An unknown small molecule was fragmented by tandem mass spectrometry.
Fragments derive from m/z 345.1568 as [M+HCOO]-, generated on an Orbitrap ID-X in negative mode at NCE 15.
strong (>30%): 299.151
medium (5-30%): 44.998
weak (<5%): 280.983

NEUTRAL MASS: 300.1586
PRECURSOR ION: C17H21N4O4-
FRAGMENTS: 299.151 C16H19N4O2-
NEUTRAL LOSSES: CH2O2 (formic acid from the adduct) to 299.151
FORMULA: C16H20N4O2
RDBE: 9
GROUPS: amide; methoxy; aniline nitrogen; benzene ring; piperazine; pyrazole
SMILES: COc1cccc(N2CCN(C(=O)c3[nH]ncc3C)CC2)c1
